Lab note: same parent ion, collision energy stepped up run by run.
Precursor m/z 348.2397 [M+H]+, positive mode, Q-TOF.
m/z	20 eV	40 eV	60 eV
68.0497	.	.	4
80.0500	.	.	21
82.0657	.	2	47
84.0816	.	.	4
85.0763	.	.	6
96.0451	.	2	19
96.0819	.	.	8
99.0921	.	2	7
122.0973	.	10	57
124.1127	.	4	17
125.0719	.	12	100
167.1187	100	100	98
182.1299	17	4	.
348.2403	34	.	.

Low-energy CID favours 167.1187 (C9H15N2O+), whereas high-energy CID favours 125.0719 (C6H9N2O+).
{"formula": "C18H29N5O2", "smiles": "Cc1cc(CN2CCN(C(=O)NCC3CCN(C4CC4)C3)CC2)on1"}
